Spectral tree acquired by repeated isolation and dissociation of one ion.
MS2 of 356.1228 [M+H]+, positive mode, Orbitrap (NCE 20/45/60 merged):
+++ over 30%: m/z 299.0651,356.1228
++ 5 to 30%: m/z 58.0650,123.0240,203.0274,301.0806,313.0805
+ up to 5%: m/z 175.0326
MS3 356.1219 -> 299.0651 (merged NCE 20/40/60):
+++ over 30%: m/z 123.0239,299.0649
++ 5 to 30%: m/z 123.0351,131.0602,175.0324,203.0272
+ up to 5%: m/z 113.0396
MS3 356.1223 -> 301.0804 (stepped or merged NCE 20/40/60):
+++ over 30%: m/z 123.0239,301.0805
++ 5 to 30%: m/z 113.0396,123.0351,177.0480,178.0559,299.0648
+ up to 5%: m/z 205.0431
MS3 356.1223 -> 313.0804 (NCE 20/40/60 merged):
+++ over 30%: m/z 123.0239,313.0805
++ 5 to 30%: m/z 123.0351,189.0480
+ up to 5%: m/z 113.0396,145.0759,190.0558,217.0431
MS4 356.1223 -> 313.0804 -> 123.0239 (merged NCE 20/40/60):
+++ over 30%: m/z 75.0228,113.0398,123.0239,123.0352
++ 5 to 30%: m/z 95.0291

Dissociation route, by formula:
C19H19FN3OS+ -(C3H7N)-> C16H12FN2OS+
C19H19FN3OS+ -(C3H5N)-> C16H14FN2OS+
C19H19FN3OS+ -(C2H5N)-> C17H14FN2OS+ -(C10H10N2S)-> C7H4FO+
Formula	C19H18FN3OS
Smiles	CCN1CCc2nc3sc(C(=O)c4ccc(F)cc4)c(N)c3cc2C1
